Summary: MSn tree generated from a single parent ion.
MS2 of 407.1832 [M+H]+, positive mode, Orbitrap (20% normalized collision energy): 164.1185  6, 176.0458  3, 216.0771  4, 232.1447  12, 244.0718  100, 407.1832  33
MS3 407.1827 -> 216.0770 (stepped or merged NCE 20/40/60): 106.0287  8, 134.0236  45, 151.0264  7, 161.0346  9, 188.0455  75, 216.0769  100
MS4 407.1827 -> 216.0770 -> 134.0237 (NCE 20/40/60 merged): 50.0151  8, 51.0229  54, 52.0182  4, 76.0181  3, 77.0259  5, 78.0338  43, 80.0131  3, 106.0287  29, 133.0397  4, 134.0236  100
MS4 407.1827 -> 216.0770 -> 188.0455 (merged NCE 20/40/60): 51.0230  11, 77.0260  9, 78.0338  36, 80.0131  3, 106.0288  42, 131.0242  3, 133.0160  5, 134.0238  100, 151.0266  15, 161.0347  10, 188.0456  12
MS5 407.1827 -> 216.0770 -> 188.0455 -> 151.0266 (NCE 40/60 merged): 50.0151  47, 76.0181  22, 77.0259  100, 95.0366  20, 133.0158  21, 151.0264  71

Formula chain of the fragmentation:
C21H23N6O3+ -(C10H13N3O)-> C11H10N3O2+ -(C2H4)-> C9H6N3O2+
Formula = C21H22N6O3
Smiles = O=C(CCCn1ncn2c(cc3occc32)c1=O)N1CCN(c2ccccn2)CC1
Name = 7-{4-OXO-4-[4-(2-PYRIDYL)PIPERAZINO]BUTYL}FURO[2',3':4,5]PYRROLO[1,2-D][1,2,4]TRIAZIN-8(7H)-ONE
